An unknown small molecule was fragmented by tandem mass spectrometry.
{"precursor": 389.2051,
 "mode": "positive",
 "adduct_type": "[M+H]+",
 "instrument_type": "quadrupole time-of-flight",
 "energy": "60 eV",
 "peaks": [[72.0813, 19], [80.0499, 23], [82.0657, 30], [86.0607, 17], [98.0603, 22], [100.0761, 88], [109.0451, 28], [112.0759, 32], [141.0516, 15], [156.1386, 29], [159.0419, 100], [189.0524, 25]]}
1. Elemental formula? C19H27F3N2O3
2. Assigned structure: Cc1cc(C(F)(F)F)ccc1OCC(=O)NCC1CN(CC(C)C)CCO1
